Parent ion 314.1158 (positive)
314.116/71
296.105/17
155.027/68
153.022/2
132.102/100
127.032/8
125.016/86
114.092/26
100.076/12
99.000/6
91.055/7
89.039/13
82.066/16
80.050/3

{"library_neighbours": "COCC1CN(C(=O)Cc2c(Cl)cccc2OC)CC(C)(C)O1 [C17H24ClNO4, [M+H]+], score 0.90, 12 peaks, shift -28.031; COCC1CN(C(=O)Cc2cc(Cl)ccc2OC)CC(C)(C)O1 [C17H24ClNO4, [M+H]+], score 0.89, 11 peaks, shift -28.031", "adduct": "[M+H]+", "candidate_formulas": "C15H20ClNO4 (+1.4 ppm), C14H20NO5P (+2.0 ppm), C12H17FN5O2P (-6.0 ppm); 46 CHNOPSFCl formulas within 10 ppm", "formula": "C15H20ClNO4", "precursor_ion": "C15H21ClNO4+", "neutral_losses": "H2O (water) to 296.105", "rdbe": "6", "smiles": "COc1ccc(Cl)cc1CC(=O)N1CC(OC)CC1CO", "instrument": "Bruker timsTOF Pro 2", "collision_energy": "20/40/60 eV combined", "ccs": "169.9"}
